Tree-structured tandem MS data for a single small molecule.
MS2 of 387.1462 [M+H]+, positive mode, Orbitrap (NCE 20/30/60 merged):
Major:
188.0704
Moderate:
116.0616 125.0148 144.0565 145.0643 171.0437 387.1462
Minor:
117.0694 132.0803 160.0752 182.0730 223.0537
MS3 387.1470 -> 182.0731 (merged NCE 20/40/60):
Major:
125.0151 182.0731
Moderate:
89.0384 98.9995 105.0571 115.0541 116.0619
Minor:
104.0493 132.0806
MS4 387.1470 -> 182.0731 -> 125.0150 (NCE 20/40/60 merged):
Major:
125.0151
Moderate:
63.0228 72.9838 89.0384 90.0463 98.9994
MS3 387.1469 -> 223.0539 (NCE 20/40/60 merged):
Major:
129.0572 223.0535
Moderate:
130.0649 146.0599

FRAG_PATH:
C21H24ClN2O3+ -(C11H11NO3)-> C10H13ClN+ -(C3H7N)-> C7H6Cl+
Provide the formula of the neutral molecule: C21H23ClN2O3
Output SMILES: O=C1CCCc2cc(C(=O)N(CCCO)Cc3cccc(Cl)c3)ccc2N1
